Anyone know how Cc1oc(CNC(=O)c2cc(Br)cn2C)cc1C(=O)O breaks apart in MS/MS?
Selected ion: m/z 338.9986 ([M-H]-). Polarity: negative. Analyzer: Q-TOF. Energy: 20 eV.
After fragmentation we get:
**above 30% of base peak** 295.0090
**5-30%** 136.0400 / 200.9667 / 238.9832 / 251.0197 / 338.9979
**below 5%** 143.9458 / 267.0134
